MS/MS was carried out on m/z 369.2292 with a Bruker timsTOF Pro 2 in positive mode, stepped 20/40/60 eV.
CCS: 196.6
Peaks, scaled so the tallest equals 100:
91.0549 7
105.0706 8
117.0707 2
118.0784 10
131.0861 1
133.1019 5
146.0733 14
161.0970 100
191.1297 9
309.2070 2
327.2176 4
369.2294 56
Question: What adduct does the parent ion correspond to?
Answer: [M+H]+
Question: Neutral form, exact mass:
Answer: 368.2212
Question: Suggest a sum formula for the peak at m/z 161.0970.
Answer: C11H13O+
Question: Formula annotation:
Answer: C21H28N4O2
Question: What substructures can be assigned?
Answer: amide; benzene ring; piperidine; pyrazole
Question: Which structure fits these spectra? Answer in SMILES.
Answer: CC(=O)Nc1c[nH]nc1C1CCCN(C(=O)c2ccc(C(C)(C)C)cc2)C1
